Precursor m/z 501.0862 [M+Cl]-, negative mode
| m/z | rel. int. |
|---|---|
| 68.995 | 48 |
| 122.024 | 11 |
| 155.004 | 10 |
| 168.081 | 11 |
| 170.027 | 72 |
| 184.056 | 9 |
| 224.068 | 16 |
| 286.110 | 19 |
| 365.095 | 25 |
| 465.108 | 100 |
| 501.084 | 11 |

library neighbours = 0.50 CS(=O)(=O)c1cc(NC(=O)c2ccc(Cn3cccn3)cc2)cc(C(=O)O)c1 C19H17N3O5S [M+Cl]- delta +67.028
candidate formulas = C11H22Cl2F2N10O4 (-0.6 ppm), C22H21F3N2O4S (-1.3 ppm), C14H24Cl2N10O2S (-2.9 ppm), C17H25ClF2N6OS2 (-4.3 ppm), C13H22ClF3N6O7 (-4.9 ppm); 194 CHNOPSFCl formulas within 5 ppm
formula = C22H21F3N2O4S
neutral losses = ClH (hydrogen chloride) to 465.108
rdbe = 12
class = Anilides
smiles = Cc1c(C(=O)Nc2ccc(S(C)(=O)=O)cc2)cn(CCO)c1-c1ccccc1C(F)(F)F
name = Esaxerenone
instrument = Orbitrap ID-X
collision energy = NCE 20/30/60 merged
